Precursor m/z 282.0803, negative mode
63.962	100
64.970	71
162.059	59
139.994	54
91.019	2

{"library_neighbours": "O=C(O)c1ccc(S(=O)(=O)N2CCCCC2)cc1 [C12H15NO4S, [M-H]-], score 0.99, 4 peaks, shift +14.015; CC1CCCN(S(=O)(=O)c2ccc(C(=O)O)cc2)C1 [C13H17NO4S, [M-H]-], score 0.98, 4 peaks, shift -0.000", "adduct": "[M-H]-", "candidate_formulas": "C13H17NO4S (-0.9 ppm), C11H11F2N5O2 (-1.8 ppm), C13H15ClFN3O (-4.2 ppm); 13 CHNOPSFCl formulas within 5 ppm", "formula": "C13H17NO4S", "fragments": "162.059 C6H12NO2S-, 64.970 HO2S-, 63.962 O2S-", "smiles": "CC1CCN(S(=O)(=O)c2ccc(C(=O)O)cc2)CC1", "name": "4-[(4-methylpiperidin-1-yl)sulfonyl]benzoic acid", "instrument": "Orbitrap ID-X", "collision_energy": "60% (normalized)"}
